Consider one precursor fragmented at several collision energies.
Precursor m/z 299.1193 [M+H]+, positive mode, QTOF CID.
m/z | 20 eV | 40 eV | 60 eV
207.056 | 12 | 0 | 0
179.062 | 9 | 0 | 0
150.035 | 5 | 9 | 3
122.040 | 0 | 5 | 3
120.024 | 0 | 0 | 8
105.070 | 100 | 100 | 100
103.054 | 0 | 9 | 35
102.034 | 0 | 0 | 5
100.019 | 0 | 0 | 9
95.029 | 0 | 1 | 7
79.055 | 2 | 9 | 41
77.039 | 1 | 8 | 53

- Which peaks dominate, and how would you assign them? 207.056 C10H8FN2O2+, 105.070 C8H9+, 103.054 C8H7+, 79.055 C6H7+, 77.039 C6H5+
- From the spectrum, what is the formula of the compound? C17H15FN2O2
- What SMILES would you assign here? Cc1ccccc1CNC(=O)COc1ccc(C#N)cc1F
- Common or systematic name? 2-(4-cyano-2-fluorophenoxy)-N-[(2-methylphenyl)methyl]acetamide
